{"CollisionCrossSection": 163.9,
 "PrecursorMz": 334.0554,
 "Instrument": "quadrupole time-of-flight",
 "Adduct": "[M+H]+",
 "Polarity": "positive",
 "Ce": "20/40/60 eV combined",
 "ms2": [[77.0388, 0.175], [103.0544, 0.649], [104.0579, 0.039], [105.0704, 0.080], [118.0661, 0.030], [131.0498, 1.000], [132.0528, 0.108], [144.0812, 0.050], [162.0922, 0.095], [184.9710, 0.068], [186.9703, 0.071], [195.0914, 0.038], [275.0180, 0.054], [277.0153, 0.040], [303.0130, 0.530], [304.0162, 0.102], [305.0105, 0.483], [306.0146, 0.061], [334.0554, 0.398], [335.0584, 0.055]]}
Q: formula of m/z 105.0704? C8H9+. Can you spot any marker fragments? 77.0388 = phenyl. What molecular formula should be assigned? C15H16BrN3O. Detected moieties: amide; benzene ring; pyridine; aryl bromide. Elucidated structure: CNC(=O)c1cccc(CCNc2ccc(Br)cn2)c1.
